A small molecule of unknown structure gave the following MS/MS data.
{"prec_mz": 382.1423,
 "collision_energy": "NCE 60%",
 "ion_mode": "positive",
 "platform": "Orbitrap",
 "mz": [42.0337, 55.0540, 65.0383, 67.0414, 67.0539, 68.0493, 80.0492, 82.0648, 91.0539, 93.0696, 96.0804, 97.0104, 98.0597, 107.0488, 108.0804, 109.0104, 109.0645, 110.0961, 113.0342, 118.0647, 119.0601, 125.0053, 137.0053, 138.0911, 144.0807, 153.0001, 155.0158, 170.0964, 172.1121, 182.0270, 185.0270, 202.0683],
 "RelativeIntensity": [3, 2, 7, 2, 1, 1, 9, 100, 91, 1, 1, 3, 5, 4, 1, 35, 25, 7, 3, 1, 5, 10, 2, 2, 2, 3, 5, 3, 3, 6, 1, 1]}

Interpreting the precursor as [M+H]+ gives M = 382.1423 - 1.0073, i.e. 381.1350 Da.
With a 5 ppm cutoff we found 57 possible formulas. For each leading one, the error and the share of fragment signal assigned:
C12H24ClN7O3S +0.1 ppm, 97%
C11H24N7O4PS +0.6 ppm, 100%
C18H24FN3OS2 +1.4 ppm, 97%
C10H20FN9O4S +1.9 ppm, 100%
C17H23N3O5S -2.1 ppm, 100%
Fragment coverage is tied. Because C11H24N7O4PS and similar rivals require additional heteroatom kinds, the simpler C17H23N3O5S is chosen (-2.1 ppm; RDBE 8).
Breaking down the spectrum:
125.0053 C6H5OS+, loss of C11H19N3O4
109.0645 C7H9O+, loss of C10H15N3O4S
109.0104 C6H5S+, loss of C11H19N3O5
91.0539 C7H7+, loss of C10H17N3O5S; benzyl/tropylium
82.0648 C5H8N+, loss of C12H16N2O5S
The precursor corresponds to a C17H23N3O5S species with structure COCc1ccccc1S(=O)(=O)N1CCC(C2(C)NC(=O)NC2=O)CC1.
